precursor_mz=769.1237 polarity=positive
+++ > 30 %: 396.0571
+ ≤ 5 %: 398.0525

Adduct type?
[2M+Na]+
What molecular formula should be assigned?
C16H15N5O2S2
Instrument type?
Bruker timsTOF Pro 2
CE:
40 eV
CCS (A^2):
265.0
